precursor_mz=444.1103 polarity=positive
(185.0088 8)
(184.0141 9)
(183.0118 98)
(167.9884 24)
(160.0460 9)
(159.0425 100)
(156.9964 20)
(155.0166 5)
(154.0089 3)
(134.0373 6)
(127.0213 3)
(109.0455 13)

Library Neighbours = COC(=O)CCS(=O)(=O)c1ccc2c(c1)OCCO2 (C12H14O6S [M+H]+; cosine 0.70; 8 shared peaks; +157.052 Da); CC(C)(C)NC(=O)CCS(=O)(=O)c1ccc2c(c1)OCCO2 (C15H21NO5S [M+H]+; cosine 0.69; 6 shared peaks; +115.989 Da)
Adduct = [M+H]+
Neutral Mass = 443.1014
Candidate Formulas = C20H20F3NO5S (+3.6 ppm), C22H17F3N3O2P (+4.5 ppm), C26H16ClF2N3 (+6.6 ppm), C16H23ClN7O2PS (-6.7 ppm); 277 CHNOPSFCl formulas within 10 ppm
Formula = C20H20F3NO5S
Smiles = CN(Cc1ccc(C(F)(F)F)cc1)C(=O)CCS(=O)(=O)c1ccc2c(c1)OCCO2
Instrument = Bruker timsTOF Pro 2
Collision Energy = 60 eV
Ccs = 205.5
